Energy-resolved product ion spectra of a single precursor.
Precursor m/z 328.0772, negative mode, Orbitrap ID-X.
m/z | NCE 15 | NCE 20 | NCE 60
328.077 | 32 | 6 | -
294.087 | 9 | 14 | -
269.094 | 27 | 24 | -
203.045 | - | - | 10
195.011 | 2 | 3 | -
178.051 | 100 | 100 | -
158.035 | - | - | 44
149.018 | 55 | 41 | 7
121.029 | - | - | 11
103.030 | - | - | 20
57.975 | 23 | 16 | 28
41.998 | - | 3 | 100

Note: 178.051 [C9H8NO3-] is the top peak at low CE, replaced by 41.998 [CNO-] once the energy is high.
adduct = [M-H]-
fragments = 178.051 C9H8NO3-, 149.018 C7H5N2S-, 121.029 C7H5O2-, 57.975 CNS-, 41.998 CNO-
formula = C16H15N3O3S
smiles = COC(=O)c1cccc(C(=O)NC(=S)NCc2cccnc2)c1
